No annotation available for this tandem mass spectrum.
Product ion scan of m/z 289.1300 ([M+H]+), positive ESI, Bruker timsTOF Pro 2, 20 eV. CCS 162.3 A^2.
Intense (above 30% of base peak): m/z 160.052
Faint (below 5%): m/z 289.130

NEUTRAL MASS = 288.1222
FRAGMENTS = 160.052 C8H6N3O+
FORMULA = C14H16N4O3
GROUPS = carboxylic acid, amide, pyrrolidine, pyrazole, pyrimidine
SMILES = Cc1nn2cccnc2c1C(=O)N1CCC(C)(C(=O)O)C1
